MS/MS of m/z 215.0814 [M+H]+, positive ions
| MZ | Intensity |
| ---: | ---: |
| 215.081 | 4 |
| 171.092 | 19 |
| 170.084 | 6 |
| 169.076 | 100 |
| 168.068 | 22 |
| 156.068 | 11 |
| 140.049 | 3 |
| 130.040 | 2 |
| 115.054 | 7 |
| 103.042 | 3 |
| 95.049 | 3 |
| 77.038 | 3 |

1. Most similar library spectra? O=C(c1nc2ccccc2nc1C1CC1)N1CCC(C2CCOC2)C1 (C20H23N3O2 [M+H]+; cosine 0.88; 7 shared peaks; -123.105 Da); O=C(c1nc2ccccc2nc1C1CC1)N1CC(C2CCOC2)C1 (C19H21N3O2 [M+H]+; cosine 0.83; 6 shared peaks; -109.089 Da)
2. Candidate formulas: C12H10N2O2 (-0.5 ppm), C9H14ClF3 (+2.4 ppm), C7H11ClN6 (+3.5 ppm); 4 CHNOPSFCl formulas within 5 ppm
3. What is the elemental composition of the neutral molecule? C12H10N2O2
4. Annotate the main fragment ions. 171.092 C11H11N2+, 170.084 C11H10N2+, 169.076 C11H9N2+, 168.068 C11H8N2+, 156.068 C10H8N2+
5. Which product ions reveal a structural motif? 77.038 = phenyl
6. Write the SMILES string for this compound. O=C(O)c1nc2ccccc2nc1C1CC1
7. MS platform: Orbitrap ID-X, MSn scans merged into one pseudo-MS2
8. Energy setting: stepped or merged NCE 20/30/40/60
